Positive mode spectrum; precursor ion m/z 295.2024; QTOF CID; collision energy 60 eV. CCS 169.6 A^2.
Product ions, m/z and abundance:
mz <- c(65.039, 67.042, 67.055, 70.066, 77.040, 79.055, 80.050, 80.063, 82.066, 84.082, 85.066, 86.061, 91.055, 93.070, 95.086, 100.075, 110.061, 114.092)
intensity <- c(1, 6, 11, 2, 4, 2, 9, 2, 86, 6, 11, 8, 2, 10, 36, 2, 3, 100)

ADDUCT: [M+H]+
NEUTRAL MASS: 294.1943
PRECURSOR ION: C16H27N2O3+
FRAGMENTS: 114.092 C6H12NO+, 95.086 C7H11+, 82.066 C5H8N+
FORMULA: C16H26N2O3
RDBE: 5
GROUPS: amide; methoxy; pyrrolidine
SMILES: CNC(=O)C1(COC)CCCN1C(=O)CC1=CCCCC1
